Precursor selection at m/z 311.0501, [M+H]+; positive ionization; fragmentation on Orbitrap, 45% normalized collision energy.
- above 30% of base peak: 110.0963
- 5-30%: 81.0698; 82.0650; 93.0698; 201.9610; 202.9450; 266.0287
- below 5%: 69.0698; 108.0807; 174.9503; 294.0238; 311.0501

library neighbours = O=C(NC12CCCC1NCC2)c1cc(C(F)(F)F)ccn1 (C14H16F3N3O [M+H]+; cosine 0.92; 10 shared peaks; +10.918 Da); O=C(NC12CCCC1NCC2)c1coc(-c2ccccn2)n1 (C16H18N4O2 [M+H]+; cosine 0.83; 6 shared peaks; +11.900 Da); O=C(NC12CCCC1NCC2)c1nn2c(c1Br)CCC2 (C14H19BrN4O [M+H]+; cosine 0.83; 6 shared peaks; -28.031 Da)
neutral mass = 310.0429
formula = C12H15BrN4O
fragments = 266.0287 C11H13BrN3+; 201.9610 C5H5BrN3O+; 110.0963 C7H12N+; 82.0650 C5H8N+; 81.0698 C6H9+
smiles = O=C(NC12CCCC1NCC2)c1ncc(Br)cn1
